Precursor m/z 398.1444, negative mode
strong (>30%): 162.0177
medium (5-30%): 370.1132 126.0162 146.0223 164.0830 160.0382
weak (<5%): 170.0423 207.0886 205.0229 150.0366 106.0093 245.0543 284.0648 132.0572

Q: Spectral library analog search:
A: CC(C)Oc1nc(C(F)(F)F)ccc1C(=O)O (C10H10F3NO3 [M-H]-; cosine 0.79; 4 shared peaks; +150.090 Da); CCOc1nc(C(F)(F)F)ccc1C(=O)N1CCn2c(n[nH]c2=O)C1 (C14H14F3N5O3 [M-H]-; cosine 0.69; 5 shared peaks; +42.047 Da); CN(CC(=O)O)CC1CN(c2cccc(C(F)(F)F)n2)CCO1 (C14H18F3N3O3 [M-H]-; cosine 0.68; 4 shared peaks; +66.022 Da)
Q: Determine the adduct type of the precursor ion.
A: [M-H]-
Q: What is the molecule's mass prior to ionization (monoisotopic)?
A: 399.1518
Q: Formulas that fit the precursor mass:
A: C17H20F3N5O3 (-0.4 ppm), C16H27F2NO6S (-2.6 ppm), C14H22ClN9O3 (-4.4 ppm), C15H22FN7O3S (+7.0 ppm), C11H26F4N5O2PS (+9.0 ppm); 115 CHNOPSFCl formulas within 10 ppm
Q: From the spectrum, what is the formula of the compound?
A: C17H20F3N5O3
Q: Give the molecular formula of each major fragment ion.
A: 370.1132 C15H15F3N5O3-, 164.0830 C8H10N3O-, 162.0177 C6H3F3NO-, 146.0223 C6H3F3N-, 126.0162 C6H2F2N-
Q: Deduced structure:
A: CCOc1nc(C(F)(F)F)ccc1C(=O)NC1CCc2nc(COC)nn2C1
Q: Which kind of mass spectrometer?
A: Bruker timsTOF Pro 2
Q: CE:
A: 40 eV
Q: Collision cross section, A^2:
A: 196.0
